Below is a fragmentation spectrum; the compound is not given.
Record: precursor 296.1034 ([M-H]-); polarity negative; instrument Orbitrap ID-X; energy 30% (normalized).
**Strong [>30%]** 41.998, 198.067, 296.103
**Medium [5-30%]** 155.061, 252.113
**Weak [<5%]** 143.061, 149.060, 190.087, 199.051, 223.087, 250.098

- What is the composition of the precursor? C16H14N3O3-
- Assign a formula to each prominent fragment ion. 198.067 C11H8N3O-, 155.061 C10H7N2-, 41.998 CNO-
- Loss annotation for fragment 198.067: C5H6O2
- Key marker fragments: 41.998 = cyanate
- Determine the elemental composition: C16H15N3O3
- How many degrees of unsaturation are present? 11
- What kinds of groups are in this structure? carboxylic acid, amide, pyridine
- Report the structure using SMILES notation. c1(C(=O)NCC2(C(=O)O)CC2)ccc(-c2ccccn2)nc1
